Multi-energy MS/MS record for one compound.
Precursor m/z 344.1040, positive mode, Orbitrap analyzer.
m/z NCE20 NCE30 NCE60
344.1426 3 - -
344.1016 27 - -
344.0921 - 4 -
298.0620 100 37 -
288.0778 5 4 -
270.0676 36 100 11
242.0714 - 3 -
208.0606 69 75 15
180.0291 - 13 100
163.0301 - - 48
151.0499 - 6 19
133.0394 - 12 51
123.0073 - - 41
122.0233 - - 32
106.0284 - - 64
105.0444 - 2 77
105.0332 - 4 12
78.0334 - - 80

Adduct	[M+H]+
Fragments	298.0620 C15H9FN3O3+; 270.0676 C14H9FN3O2+; 163.0301 C8H4FN2O+; 122.0233 C6H4NO2+; 106.0284 C6H4NO+; 78.0334 C5H4N+
Formula	C17H14FN3O4
Smiles	CCOC(=O)Cn1cc(-c2nc(-c3ccccc3F)no2)ccc1=O
